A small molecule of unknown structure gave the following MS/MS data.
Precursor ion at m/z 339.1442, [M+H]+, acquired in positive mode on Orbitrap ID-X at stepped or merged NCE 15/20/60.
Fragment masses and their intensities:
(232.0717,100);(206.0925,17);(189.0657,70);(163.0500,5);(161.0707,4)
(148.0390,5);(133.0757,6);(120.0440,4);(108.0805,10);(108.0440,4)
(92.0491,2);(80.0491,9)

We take [M+H]+, so the intact neutral weighs 339.1442 - 1.0073 = 338.1369 Da.
The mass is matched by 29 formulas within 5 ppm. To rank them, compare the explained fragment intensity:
C18H18N4O3 -2.9 ppm, 100%
C11H18N10OS -4.9 ppm, 98%
C9H20FN8O3P -3.2 ppm, 94%
The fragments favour C18H18N4O3 (-2.9 ppm; RDBE 12).
What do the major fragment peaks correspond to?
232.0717 C11H10N3O3+, loss of C7H9N
206.0925 C10H12N3O2+, loss of C8H7NO
189.0657 C10H9N2O2+, loss of C8H10N2O
133.0757 C8H9N2+, loss of C10H10N2O3
108.0805 C7H10N+, loss of C11H9N3O3
Identified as c1ccc(-c2ccc(=O)n(CCNC(=O)Nc3cccc(C)c3)n2)o1 (molecular formula C18H18N4O3).
